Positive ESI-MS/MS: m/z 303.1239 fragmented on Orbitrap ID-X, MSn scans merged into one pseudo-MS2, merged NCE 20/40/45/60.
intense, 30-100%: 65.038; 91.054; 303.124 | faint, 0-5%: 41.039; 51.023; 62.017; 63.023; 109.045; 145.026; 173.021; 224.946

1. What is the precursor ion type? [M+H]+
2. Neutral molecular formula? C18H14N4O
3. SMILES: O=c1c2cnn(-c3ccccc3)c2ncn1Cc1ccccc1
